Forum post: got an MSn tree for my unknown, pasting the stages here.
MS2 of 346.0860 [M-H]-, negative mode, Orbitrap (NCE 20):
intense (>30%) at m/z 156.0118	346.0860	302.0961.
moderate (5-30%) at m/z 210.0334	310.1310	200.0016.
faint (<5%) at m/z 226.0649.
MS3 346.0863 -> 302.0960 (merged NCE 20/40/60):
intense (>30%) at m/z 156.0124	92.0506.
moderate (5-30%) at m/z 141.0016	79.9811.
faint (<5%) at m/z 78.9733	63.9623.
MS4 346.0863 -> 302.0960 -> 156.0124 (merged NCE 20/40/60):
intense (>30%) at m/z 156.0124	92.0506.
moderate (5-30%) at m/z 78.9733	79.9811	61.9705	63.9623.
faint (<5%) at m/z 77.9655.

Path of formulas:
C16H16N3O4S- -(CO2)-> C15H16N3O2S- -(C9H10N2)-> C6H6NO2S-
{"formula": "C16H17N3O4S", "smiles": "Cc1ncc2c(n1)CCC(NS(=O)(=O)c1cccc(C(=O)O)c1)C2"}
